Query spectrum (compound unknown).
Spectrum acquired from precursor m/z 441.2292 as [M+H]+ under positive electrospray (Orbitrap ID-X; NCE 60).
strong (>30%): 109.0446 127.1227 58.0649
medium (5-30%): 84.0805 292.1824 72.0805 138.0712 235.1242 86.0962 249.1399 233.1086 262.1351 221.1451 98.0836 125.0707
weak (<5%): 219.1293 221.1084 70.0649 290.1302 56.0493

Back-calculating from [M+H]+, 441.2292 - 1.0073 yields a neutral mass of 440.2219 Da.
Note: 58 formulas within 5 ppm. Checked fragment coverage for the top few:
C19H30ClFN8O +0.9 ppm, 100%
C24H29FN4O3 -1.0 ppm, 100%
C18H30FN8O2P +1.3 ppm, 100%
C17H26F2N10O2 +2.5 ppm, 100%
C17H26F2N10O2 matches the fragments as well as C24H29FN4O3; still, the formula is C24H29FN4O3 (-1.0 ppm, RDBE 12).
Key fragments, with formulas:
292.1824 C16H23FN3O+, loss of C8H7NO2
138.0712 C8H9FN+, loss of C16H21N3O3
127.1227 C7H15N2+, loss of C17H15FN2O3
109.0446 C7H6F+, loss of C17H24N4O3; fluorobenzyl
84.0805 C5H10N+, loss of C19H20FN3O3
72.0805 C4H10N+, loss of C20H20FN3O3
58.0649 C3H8N+, loss of C21H22FN3O3
Annotated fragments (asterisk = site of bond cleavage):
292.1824 *N1CCCN(C2CCN(Cc3ccc(F)cc3)C2=O)CC1
138.0712 *CN(*)Cc1ccc(F)cc1
109.0446 *Cc1ccc(F)cc1
Thus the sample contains 4-{1-[(4-FLUOROPHENYL)METHYL]-2-OXOPYRROLIDIN-3-YL}-N-(4-METHOXYPHENYL)-1,4-DIAZEPANE-1-CARBOXAMIDE (C24H29FN4O3), drawn as COc1ccc(NC(=O)N2CCCN(C3CCN(Cc4ccc(F)cc4)C3=O)CC2)cc1.
